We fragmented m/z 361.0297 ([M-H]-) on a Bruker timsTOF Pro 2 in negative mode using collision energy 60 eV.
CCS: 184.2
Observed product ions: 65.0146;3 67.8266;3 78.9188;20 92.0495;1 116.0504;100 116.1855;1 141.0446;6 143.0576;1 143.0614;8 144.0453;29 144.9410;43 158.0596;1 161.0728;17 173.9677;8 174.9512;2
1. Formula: C15H15BrN4O2
2. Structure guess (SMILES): CC(=O)N1c2ccccc2CC1C(=O)NCc1[nH]ncc1Br
